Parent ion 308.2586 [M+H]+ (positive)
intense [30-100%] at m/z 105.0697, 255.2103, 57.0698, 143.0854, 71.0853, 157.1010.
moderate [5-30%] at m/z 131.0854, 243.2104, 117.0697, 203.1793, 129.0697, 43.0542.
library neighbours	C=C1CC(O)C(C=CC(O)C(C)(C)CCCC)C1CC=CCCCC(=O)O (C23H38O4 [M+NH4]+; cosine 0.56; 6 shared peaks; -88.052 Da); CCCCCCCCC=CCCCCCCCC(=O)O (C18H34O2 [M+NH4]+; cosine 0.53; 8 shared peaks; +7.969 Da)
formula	C19H33NO2
fragments	255.2103 C19H27+, 143.0854 C11H11+, 105.0697 C8H9+, 71.0853 C5H11+, 57.0698 C4H9+
name	Fingolimod
smiles	CCCCCCCCc1ccc(CCC(N)(CO)CO)cc1
instrument	Orbitrap ID-X
collision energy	30% (normalized)
